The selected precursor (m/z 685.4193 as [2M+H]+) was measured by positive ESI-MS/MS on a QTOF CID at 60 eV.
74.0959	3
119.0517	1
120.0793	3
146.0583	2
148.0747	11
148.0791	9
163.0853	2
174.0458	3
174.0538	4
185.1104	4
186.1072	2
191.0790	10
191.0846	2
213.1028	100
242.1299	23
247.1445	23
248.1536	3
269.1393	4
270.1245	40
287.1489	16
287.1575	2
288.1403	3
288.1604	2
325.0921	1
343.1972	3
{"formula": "C19H26N4O2", "rdbe": "9", "smiles": "Cc1cc(C)n(Cc2ccc(C(=O)NCC(=O)NC(C)(C)C)cc2)n1"}
